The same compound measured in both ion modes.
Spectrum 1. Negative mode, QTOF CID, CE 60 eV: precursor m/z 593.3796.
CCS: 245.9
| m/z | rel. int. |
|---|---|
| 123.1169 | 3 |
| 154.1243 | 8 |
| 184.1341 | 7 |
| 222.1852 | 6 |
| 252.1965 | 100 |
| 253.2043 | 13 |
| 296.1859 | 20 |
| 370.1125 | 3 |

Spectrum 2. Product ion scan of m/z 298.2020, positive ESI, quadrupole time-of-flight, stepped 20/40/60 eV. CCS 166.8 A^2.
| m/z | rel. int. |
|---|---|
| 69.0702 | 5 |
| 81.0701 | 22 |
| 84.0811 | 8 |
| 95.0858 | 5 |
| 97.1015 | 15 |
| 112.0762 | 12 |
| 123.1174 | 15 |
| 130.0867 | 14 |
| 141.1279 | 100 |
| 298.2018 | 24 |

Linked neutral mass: 297.1934 from 593.3796 as [2M-H]-, 297.1947 from 298.2020 as [M+H]+
Which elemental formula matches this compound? C16H27NO4
Peak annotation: from the [2M-H]- precursor, 296.1859 C16H26NO4-, 252.1965 C15H26NO2-, 222.1852 C14H24NO-, 184.1341 C10H18NO2-, 154.1243 C9H16NO-
Structure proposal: CC(C)(CC1CCOCC1)C(=O)N1CCCC(C(=O)O)C1
